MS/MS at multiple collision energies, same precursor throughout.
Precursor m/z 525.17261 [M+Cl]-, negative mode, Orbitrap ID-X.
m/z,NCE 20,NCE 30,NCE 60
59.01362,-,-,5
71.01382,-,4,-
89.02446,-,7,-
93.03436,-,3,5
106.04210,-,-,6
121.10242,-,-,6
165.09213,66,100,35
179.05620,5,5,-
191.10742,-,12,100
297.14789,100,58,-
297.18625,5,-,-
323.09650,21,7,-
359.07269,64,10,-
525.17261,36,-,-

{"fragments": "323.09650 C12H19O10-, 191.10742 C12H15O2-, 165.09213 C10H13O2-", "formula": "C22H34O12", "smiles": "C(O)C1OC(OCC2OC(OC(=O)C3=C(C)C=CCC3(C)C)C(O)C(O)C2O)C(O)C(O)C1O", "name": "jasminoside R", "reported_from": "Gardenia jasminoides"}
